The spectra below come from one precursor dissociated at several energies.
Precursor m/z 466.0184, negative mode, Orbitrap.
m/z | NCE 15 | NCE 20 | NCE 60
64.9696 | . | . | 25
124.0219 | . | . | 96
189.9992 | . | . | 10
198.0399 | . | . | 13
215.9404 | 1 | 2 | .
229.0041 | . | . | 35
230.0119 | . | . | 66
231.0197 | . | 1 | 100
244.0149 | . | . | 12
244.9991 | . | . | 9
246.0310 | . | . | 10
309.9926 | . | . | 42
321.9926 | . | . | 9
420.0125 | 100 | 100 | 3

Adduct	[M+HCOO]-
Formula	C15H14F3N3O2S3
Smiles	Cc1sc(-c2cc(C(F)(F)F)[nH]n2)cc1S(=O)(=O)NCCc1cccs1
Name	2-METHYL-N-[2-(THIOPHEN-2-YL)ETHYL]-5-[5-(TRIFLUOROMETHYL)-1H-PYRAZOL-3-YL]THIOPHENE-3-SULFONAMIDE
